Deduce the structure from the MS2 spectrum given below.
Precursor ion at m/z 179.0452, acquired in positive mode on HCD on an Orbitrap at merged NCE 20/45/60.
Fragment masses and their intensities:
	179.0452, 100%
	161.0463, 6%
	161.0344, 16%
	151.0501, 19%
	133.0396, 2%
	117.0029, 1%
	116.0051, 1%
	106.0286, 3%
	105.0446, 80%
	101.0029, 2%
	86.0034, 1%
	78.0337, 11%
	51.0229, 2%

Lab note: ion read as [M+H]+, so M = 179.0452 - 1.0073 = 178.0379 Da.
5 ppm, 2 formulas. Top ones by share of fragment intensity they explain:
C8H6N2O3 +0.5 ppm, 92%
C6H8F2N2S +1.7 ppm, 9%
Assigning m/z 151.0501 as C7H7N2O2+ works for C8H6N2O3; the same peak has no subformula in C6H8F2N2S.
Record: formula C8H6N2O3; mass accuracy +0.5 ppm; RDBE 7; chosen by fragment support.
Major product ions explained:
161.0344 C8H5N2O2+, loss of water (H2O)
151.0501 C7H7N2O2+, loss of carbon monoxide (CO)
105.0446 C6H5N2+, loss of C2H2O3
Likely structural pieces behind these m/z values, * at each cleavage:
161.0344 *C(=O)c1cccc2[nH]c(=O)[nH]c12
Assigned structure O=C(O)c1cccc2[nH]c(=O)[nH]c12; molecular formula C8H6N2O3.
